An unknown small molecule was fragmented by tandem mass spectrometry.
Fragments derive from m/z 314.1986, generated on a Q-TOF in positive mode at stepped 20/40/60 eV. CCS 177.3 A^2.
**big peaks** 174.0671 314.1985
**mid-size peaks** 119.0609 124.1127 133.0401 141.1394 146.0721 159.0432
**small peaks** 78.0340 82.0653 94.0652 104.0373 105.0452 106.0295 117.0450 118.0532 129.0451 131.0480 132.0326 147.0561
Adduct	[M+H]+
Formula	C17H23N5O
Smiles	CC1CN(C2CC2)CC1NC(=O)c1c[nH]cc1-c1cnn(C)c1
